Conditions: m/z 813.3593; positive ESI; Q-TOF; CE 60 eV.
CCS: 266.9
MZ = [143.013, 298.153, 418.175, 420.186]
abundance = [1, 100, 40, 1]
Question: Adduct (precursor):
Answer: [2M+Na]+
Question: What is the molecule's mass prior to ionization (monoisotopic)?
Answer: 395.1845
Question: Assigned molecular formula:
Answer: C22H25N3O4
Question: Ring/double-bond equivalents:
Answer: 12
Question: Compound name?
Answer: N-{[6-(cyclopropylmethoxy)pyridin-3-yl]methyl}-1-(2-hydroxybenzoyl)pyrrolidine-2-carboxamide
Question: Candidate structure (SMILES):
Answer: c1(O)ccccc1C(=O)N1CCCC1C(=O)NCc1ccc(OCC2CC2)nc1
